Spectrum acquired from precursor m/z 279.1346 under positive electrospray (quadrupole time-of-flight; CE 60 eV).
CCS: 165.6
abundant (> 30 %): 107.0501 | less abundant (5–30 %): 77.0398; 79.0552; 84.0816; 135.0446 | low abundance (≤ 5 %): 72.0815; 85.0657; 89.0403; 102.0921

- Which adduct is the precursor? [M+H]+
- Anyone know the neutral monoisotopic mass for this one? 278.1267
- Formula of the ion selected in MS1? C14H19N2O4+
- Label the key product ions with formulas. 135.0446 C8H7O2+, 107.0501 C7H7O+, 84.0816 C5H10N+, 79.0552 C6H7+, 77.0398 C6H5+
- Can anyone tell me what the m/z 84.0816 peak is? C5H10N+
- Name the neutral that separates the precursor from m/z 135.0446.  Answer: C6H12N2O2
- Any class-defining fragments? 77.0398 = phenyl
- Which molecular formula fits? C14H18N2O4
- Total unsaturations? 7
- Predicted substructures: carboxylic acid; urea; benzene ring
- Canonical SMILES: C1(NC(=O)NCc2ccc(C(=O)O)cc2)CCOC1C
